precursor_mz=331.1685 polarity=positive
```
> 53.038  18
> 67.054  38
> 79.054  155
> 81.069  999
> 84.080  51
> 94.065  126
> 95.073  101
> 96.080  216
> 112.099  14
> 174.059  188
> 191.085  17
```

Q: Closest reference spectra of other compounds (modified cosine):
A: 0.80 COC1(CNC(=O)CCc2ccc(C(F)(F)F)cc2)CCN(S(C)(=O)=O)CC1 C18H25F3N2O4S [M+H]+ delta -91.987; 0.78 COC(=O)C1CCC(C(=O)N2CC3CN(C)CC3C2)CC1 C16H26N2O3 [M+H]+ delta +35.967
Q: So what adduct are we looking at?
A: [M+H]+
Q: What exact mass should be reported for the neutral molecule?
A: 330.1613
Q: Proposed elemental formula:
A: C15H26N2O4S
Q: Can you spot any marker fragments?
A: 84.080 = tetrahydropyridinium (piperidine type)
Q: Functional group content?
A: amide, methoxy, sulfonamide, piperidine
Q: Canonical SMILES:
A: COC1(CNC(=O)C2CC=CCC2)CCN(S(C)(=O)=O)CC1
Q: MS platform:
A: Orbitrap ID-X
Q: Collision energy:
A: NCE 60
